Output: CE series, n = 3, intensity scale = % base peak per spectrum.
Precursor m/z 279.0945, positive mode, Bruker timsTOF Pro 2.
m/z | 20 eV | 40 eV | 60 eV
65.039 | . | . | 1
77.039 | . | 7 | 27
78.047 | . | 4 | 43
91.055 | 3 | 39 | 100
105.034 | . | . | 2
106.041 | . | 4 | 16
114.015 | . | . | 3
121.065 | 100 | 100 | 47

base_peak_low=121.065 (C8H9O+); base_peak_high=91.055 (C7H7+)
- Adduct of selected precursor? [M+H]+
- Elemental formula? C14H12F2N2O2
- What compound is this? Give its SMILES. COc1cccc(CNC(=O)c2ncc(F)cc2F)c1
